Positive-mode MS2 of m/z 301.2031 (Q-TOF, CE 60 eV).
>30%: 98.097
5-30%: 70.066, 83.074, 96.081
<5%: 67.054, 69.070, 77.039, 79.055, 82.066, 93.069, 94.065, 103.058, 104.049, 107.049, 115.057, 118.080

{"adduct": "[M+H]+", "formula": "C17H24N4O", "fragments": "98.097 C6H12N+; 96.081 C6H10N+; 83.074 C5H9N+; 79.055 C6H7+; 70.066 C4H8N+", "smiles": "CN1CCC(Oc2ccc(CNCc3ncc[nH]3)cc2)CC1"}
